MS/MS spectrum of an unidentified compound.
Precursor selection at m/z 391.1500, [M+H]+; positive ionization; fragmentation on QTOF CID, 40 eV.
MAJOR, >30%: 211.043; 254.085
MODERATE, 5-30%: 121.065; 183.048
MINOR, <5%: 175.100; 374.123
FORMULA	C20H23FN2O3S
SMILES	CS(=O)(=O)c1cc(C)c(C)c(C(=O)N2CCNCC2c2cccc(F)c2)c1
